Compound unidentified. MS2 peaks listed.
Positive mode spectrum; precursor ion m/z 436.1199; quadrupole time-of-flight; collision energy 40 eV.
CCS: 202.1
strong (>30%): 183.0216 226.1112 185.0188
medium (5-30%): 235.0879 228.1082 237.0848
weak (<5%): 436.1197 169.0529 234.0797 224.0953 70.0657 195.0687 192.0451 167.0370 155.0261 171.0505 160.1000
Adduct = [M+H]+
Formula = C21H23Cl2N3O3
Smiles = CN1CCN(c2ccc(Cl)cc2NC(=O)Cc2cc(Cl)c3c(c2)OCCO3)CC1
